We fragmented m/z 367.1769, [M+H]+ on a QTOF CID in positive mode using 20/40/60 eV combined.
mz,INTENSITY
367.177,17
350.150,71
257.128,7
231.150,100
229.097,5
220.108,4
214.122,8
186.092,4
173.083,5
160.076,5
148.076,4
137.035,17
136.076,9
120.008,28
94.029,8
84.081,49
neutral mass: 366.1692
formula: C20H22N4O3
groups: amide; methoxy; benzene ring; indole; piperidine
smiles: COc1ccc2[nH]cc(C3CCN(C(=O)c4cc(C(N)=O)c[nH]4)CC3)c2c1
